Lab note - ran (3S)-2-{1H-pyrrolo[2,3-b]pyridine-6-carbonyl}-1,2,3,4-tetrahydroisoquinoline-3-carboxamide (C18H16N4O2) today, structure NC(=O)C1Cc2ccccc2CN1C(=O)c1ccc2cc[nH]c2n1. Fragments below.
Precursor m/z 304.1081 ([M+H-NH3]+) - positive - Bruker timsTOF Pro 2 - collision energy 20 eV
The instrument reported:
145.040 [100] (C8H5N2O+), 276.113 [37] (C17H14N3O+), 117.046 [15] (C7H5N2+)
Ion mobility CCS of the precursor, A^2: 173.4
